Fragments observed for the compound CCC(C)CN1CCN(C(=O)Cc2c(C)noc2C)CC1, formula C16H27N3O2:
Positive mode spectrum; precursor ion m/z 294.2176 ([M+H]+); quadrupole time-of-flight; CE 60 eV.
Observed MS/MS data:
68.0502/100 87.0918/84 107.0600/14 110.0603/82 112.0766/14 122.0609/45 155.1569/13 157.1702/27
Ion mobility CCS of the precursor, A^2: 173.0
